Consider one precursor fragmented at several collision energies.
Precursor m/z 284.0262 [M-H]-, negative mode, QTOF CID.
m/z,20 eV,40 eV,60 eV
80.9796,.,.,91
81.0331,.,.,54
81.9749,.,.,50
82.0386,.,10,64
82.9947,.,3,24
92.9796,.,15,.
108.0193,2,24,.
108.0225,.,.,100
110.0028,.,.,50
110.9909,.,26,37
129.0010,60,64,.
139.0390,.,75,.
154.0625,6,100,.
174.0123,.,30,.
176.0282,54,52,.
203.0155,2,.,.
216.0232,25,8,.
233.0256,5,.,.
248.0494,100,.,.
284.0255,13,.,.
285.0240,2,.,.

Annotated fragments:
248.0494 C11H10N3O2S-; 216.0232 C10H6N3OS-; 176.0282 C8H6N3S-; 154.0625 C6H8N3O2-; 139.0390 C5H5N3O2-; 108.0193 C4H2N3O-; 92.9796 C5HS-; 82.9947 C4H3S-
Which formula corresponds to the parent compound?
C11H12ClN3O2S
Compound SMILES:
COCC(=O)Nc1ccnn1Cc1ccc(Cl)s1
